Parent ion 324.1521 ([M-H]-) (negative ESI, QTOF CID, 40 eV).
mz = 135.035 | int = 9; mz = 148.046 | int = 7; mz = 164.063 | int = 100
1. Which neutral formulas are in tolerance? C19H20FN3O (+1.0 ppm), C12H28N3O3PS (+1.5 ppm), C18H25ClFNO (-4.6 ppm); 30 CHNOPSFCl formulas within 10 ppm
2. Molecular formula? C19H20FN3O
3. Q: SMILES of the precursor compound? CCCC(C(=O)NCc1nc2cc(F)ccc2[nH]1)c1ccccc1
